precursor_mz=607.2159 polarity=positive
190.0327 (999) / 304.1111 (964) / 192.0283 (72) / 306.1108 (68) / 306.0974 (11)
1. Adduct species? [2M+H]+
2. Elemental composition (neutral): C15H17N3O2S
3. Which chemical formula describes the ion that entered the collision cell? C30H35N6O4S2+
4. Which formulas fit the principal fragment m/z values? 304.1111 C15H18N3O2S+, 190.0327 C10H8NOS+
5. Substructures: amide, lactam, pyridine, thiophene
6. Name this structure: 3,4-dimethyl-N-{[(2R)-5-oxopyrrolidin-2-yl]methyl}thieno[2,3-b]pyridine-2-carboxamide
7. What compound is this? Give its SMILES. Cc1ccnc2sc(C(=O)NCC3CCC(=O)N3)c(C)c12
8. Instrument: Bruker timsTOF Pro 2
9. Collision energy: stepped 20/40/60 eV
10. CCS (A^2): 222.8
